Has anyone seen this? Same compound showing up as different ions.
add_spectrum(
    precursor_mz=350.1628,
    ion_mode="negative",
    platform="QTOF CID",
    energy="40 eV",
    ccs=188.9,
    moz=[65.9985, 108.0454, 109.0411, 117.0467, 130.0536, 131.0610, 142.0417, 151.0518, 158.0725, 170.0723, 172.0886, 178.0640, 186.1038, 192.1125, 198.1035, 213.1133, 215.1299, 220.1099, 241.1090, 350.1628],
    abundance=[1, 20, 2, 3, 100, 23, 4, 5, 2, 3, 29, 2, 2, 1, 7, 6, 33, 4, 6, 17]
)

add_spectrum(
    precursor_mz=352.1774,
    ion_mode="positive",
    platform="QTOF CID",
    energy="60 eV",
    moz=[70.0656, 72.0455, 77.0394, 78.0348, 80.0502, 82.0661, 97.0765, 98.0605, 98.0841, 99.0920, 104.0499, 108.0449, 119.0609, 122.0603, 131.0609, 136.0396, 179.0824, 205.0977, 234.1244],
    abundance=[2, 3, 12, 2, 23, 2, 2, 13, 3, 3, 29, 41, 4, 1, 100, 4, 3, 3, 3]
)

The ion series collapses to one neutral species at 351.1701 from 350.1628 as [M-H]-, 351.1701 from 352.1774 as [M+H]+.
1. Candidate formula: C19H21N5O2
2. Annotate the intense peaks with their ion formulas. from the [M-H]- precursor, 215.1299 C12H15N4-, 172.0886 C10H10N3-, 131.0610 C8H7N2-, 130.0536 C8H6N2-, 108.0454 C6H6NO-
3. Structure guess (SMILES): O=C(c1cc(C2CC2)no1)N1CCN(Cc2nc3ccccc3[nH]2)CC1
